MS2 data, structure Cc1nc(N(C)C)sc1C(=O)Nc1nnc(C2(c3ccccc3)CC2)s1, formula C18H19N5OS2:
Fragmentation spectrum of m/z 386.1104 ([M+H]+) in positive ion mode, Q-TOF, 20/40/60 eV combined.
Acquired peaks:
**major (above 30% of base peak)** 386.1116 [C18H20N5OS2+]	169.0436 [C7H9N2OS+]	143.0645 [C6H11N2S+]	88.0219
**moderate (5-30%)** 316.0574	244.0543 [C12H10N3OS+]	211.0652	141.0487 [C6H9N2S+]	128.0408 [C5H8N2S+]	117.0702 [C9H9+]	115.0547 [C9H7+]	100.0219 [C4H6NS+]
**minor (below 5%)** 228.0262	218.0747 [C11H12N3S+]	171.0400	142.0571 [C6H10N2S+]
CCS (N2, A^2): 199.9
